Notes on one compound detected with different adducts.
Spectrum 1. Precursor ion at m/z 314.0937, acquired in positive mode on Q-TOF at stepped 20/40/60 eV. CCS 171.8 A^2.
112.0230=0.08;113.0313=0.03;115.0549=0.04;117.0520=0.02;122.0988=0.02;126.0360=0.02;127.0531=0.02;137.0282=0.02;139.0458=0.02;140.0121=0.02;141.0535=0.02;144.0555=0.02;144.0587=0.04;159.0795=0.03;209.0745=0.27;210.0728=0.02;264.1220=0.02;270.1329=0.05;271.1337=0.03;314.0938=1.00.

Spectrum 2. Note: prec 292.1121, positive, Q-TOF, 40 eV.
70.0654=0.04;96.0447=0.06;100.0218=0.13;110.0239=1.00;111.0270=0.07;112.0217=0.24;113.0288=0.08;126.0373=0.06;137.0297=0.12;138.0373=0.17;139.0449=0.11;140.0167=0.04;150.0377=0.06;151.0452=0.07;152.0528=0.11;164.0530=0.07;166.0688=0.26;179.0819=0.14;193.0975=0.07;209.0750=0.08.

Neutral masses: 291.1045 from 314.0937 as [M+Na]+, 291.1048 from 292.1121 as [M+H]+.
Question: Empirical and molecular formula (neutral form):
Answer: C14H17N3O2S
Question: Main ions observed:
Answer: from the [M+H]+ precursor, 179.0819 C9H11N2O2+; 166.0688 C9H12NS+; 138.0373 C7H8NS+; 112.0217 C5H6NS+; 110.0239 C5H4NO2+
Question: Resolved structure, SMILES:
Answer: Cc1csc(C2CCCCN2C(=O)c2cc(C)on2)n1
